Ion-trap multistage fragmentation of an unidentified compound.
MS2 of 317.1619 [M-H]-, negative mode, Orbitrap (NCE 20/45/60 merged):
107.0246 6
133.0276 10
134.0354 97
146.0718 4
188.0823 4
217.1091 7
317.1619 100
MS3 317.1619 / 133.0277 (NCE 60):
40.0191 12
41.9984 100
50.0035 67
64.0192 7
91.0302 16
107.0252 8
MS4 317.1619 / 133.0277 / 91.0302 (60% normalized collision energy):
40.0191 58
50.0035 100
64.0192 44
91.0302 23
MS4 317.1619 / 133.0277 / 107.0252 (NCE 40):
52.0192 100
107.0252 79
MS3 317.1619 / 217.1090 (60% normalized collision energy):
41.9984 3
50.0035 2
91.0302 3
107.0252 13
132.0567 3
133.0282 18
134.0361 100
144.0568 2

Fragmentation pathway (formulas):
C16H21N4O3-, minus C10H18NO2 gives C6H3N3O-, minus CNO gives C5H3N2-
C16H21N4O3-, minus C10H18NO2 gives C6H3N3O-, minus CN gives C5H3N2O-
C16H21N4O3-, minus C5H8O2 gives C11H13N4O-
Question: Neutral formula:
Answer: C16H22N4O3
Question: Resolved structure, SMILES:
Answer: CCCOCC(=O)N1CCC(n2c(=O)[nH]c3cccnc32)CC1
